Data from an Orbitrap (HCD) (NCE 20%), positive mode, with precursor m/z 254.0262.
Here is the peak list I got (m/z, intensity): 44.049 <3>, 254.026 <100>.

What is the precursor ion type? [M+H]+
What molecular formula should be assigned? C9H8ClN5S
Which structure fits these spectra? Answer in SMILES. c1(Cl)ccc2nsnc2c1NC1=NCCN1
Library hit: tizanidine
